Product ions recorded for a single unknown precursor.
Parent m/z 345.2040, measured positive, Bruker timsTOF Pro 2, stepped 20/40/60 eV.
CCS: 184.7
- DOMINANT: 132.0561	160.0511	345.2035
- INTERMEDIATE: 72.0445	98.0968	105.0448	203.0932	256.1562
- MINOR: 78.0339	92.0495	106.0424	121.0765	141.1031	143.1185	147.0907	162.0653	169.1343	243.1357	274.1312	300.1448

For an [M+H]+ ion, the uncharged species has mass 345.2040 - 1.0073 = 344.1967 Da.
A 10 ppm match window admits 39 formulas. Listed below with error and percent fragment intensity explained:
C17H24N6O2 +1.9 ppm, 100%
C12H25ClN10 +4.4 ppm, 73%
C15H23F3N6 +9.0 ppm, 89%
C14H25F5N4 -9.3 ppm, 70%
For C17H24N6O2, m/z 141.1031 corresponds to C7H13N2O+; C15H23F3N6 offers no such fragment.
Record: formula C17H24N6O2; mass accuracy +1.9 ppm; RDBE 9; chosen by fragment support.
Top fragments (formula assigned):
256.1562 C14H18N5+, loss of C3H7NO2
203.0932 C10H11N4O+, loss of C7H14N2O
160.0511 C8H6N3O+, loss of C9H19N3O
132.0561 C7H6N3+, loss of C10H19N3O2
98.0968 C6H12N+, loss of C11H13N5O2
Portions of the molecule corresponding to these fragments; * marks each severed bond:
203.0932 *CCN(*)C(=O)c1cnc2n[nH]c(C)c2c1
160.0511 *C(=O)c1cnc2n[nH]c(C)c2c1
132.0561 *c1cnc2n[nH]c(C)c2c1
Note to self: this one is CC1(C)CN(C(=O)N(C)C)CCN1C(=O)c1cnc2n[nH]c(C)c2c1, C17H24N6O2.
